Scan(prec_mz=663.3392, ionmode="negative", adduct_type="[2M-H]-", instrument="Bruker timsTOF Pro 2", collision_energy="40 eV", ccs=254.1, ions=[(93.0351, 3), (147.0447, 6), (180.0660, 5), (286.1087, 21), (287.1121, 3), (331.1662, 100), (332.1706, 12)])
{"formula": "C18H24N2O4", "groups": "amide, phenol, benzene ring, pyrrolidine", "smiles": "c1cccc(CCC(=O)N2C(C(=O)N(C)C)CC3OCCC32)c1O"}
